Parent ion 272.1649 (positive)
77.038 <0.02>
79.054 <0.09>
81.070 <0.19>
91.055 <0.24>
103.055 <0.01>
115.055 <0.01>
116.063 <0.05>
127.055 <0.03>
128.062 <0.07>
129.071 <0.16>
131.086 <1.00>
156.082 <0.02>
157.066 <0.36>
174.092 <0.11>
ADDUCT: [M+H]+
FORMULA: C17H21NO2
DIAGNOSTIC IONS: 91.055 = benzyl/tropylium
SMILES: O=C(NC1CCC(O)CC1)c1ccc2c(c1)CCC=C2
INSTRUMENT: Bruker timsTOF Pro 2
COLLISION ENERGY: 40 eV
CCS: 171.0
